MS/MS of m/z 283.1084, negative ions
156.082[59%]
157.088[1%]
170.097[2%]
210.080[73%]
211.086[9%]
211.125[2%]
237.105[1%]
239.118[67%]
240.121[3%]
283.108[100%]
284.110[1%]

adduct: [M-H]-
formula: C16H16N2O3
fragments: 239.118 C15H15N2O-; 210.080 C13H10N2O-; 156.082 C11H10N-
groups: carboxylic acid, amide, benzene ring, pyridine
smiles: Cc1ccc2cc(C(=O)NC3(C(=O)O)CC3)c(C)nc2c1
instrument: Bruker timsTOF Pro 2
collision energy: 20 eV
ccs: 176.3
